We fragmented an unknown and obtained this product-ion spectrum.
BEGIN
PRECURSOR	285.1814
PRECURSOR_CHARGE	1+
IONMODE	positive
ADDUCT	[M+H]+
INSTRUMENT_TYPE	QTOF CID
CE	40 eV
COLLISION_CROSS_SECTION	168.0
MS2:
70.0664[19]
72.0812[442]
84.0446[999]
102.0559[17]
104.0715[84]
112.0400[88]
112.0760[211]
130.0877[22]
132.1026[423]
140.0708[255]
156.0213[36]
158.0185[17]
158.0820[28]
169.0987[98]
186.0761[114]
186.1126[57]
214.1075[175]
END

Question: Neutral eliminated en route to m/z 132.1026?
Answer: C8H11NO2
Question: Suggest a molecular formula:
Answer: C14H24N2O4
Question: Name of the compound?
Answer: ethyl 2-{N-ethyl-1-[5-oxo-1-(propan-2-yl)pyrrolidin-3-yl]formamido}acetate
Question: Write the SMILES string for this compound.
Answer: CCOC(=O)CN(CC)C(=O)C1CC(=O)N(C(C)C)C1
